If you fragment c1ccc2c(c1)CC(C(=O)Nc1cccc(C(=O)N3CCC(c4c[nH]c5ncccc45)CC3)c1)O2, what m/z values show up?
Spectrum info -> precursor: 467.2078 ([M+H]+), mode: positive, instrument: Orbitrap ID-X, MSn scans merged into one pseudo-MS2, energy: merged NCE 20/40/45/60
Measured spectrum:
65.0385,6(C5H5+)  90.0338,4(C6H4N+)  91.0542,35(C7H7+)  103.0542,12(C8H7+)  119.0491,24(C8H7O+)  120.0442,5(C7H6NO+)  132.0443,12(C8H6NO+)  139.0542,4  146.0236,6(C8H4NO2+)  147.0440,18(C9H7O2+)  165.0699,9  166.0651,8(C12H8N+)  167.0729,22(C12H9N+)  167.0856,4  182.0965,7(C13H12N+)  191.0729,7(C14H9N+)  192.0807,9(C14H10N+)  210.0914,6(C14H12NO+)  266.0812,100(C16H12NO3+)  467.2074,12(C28H27N4O3+)
